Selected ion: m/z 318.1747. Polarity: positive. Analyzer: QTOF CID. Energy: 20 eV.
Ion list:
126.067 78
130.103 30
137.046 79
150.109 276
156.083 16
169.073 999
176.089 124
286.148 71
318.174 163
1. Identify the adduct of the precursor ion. [M+H]+
2. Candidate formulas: C13H21F2N5O2 (+3.4 ppm), C15H27NO4S (+4.2 ppm), C10H25F2N5O2S (-7.2 ppm), C12H23N5O5 (-7.9 ppm); 21 CHNOPSFCl formulas within 10 ppm
3. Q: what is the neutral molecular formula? C13H21F2N5O2
4. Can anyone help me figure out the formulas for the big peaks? 176.089 C8H12F2NO+; 169.073 C6H9N4O2+; 150.109 C7H14F2N+
5. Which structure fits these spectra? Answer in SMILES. FC1(F)C(C)CN(C(=O)NCc2nnc(COC)[nH]2)CC1C
6. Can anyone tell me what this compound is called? 4,4-difluoro-N-{[5-(methoxymethyl)-4H-1,2,4-triazol-3-yl]methyl}-3,5-dimethylpiperidine-1-carboxamide
